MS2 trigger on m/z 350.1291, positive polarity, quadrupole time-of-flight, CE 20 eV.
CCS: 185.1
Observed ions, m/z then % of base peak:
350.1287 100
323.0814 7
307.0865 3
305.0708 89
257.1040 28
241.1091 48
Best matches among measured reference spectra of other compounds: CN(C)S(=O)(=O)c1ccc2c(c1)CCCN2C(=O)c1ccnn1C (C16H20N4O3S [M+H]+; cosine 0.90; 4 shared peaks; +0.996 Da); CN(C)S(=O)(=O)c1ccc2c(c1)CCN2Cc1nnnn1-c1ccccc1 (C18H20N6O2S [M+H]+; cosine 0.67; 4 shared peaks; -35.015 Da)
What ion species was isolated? [M+H]+
Candidate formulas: C15H19N5O3S (+2.8 ppm), C18H15F4N3 (+4.6 ppm), C8H22ClFN7O3P (+6.9 ppm); 79 CHNOPSFCl formulas within 10 ppm
Q: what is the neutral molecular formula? C15H19N5O3S
Give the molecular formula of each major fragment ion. 307.0865 C13H15N4O3S+, 305.0708 C13H13N4O3S+, 241.1091 C13H13N4O+
What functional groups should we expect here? amide, sulfonamide, benzene ring
Structure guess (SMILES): c1cc(S(=O)(=O)N(C)C)cc2c1N(C(=O)c1cnnn1C)CCC2
